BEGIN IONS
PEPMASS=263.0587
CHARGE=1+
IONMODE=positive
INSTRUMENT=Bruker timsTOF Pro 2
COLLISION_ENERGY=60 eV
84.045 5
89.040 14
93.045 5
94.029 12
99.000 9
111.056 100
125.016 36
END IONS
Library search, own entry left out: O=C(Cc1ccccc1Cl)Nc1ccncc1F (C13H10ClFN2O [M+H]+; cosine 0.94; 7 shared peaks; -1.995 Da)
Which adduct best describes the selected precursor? [M+H]+
Candidate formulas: C5H13Cl2FN6O (+0.9 ppm), C13H11ClN2O2 (+2.0 ppm), C10H12ClFN2O3 (-2.4 ppm), C11H7F5N2 (-5.8 ppm), C6H13F3N4S2 (-7.4 ppm); 38 CHNOPSFCl formulas within 10 ppm
State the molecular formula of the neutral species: C13H11ClN2O2
Is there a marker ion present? 125.016 = chlorobenzyl
SMILES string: O=C(Cc1cccc(Cl)c1)Nc1c[nH]ccc1=O
